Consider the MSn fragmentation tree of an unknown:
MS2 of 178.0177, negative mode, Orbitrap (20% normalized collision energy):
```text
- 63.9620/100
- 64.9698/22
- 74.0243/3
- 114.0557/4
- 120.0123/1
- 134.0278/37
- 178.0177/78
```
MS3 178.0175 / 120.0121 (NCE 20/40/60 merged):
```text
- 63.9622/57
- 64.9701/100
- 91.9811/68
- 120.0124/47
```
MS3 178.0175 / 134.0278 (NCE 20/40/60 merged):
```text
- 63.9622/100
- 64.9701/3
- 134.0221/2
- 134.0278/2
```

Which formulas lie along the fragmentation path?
C5H8NO4S-, minus C2H2O2 gives C3H6NO2S-
C5H8NO4S-, minus CO2 gives C4H8NO2S-
Adduct: [M-H]-
Formula: C5H9NO4S
Smiles: O=C(O)CN1CCCS1(=O)=O
